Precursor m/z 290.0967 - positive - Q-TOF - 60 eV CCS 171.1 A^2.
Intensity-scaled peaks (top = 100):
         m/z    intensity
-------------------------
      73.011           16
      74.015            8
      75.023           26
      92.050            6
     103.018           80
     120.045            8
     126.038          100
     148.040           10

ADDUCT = [M+H]+
FORMULA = C14H15N3O2S
SMILES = c1cc(C(N)=O)ccc1C(=O)NCCc1nc(C)cs1
